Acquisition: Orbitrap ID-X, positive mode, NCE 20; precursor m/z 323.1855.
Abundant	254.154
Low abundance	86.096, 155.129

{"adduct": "[M+H]+", "neutral_mass": "322.1794", "formula": "C19H22N4O", "fragments": "254.154 C17H20NO+", "groups": "amide, benzene ring", "smiles": "N(C(=O)Cc1cccc2ccccc12)C(Cn1ccnn1)C(C)C"}
